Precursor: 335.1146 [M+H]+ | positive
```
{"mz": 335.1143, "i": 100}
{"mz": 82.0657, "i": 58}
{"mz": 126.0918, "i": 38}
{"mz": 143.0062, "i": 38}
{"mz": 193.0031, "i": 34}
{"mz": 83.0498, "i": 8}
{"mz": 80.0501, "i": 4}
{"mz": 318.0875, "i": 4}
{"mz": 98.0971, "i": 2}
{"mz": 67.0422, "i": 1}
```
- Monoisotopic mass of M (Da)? 334.1060
- Formula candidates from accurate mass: C15H18ClF3N2O (+4.0 ppm), C10H25Cl2N4O2P (-5.7 ppm), C9H21F2N4O3PS (+9.9 ppm); 78 CHNOPSFCl formulas within 10 ppm
- Empirical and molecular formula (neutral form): C15H18ClF3N2O
- Precursor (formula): C15H19ClF3N2O+
- Assign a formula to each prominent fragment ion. 193.0031 C8H5ClF3+, 126.0918 C7H12NO+, 82.0657 C5H8N+
- Suggested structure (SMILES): FC(F)(F)C(NC(=O)CC1CCNCC1)c1ccc(Cl)cc1
- MS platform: Bruker timsTOF Pro 2
- Collision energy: stepped 20/40/60 eV
- Collision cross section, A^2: 179.5
